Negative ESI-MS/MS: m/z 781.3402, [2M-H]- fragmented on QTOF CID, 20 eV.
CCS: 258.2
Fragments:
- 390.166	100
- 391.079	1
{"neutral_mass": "391.1743", "formula": "C19H25N3O6", "precursor_ion": "C38H49N6O12-"}
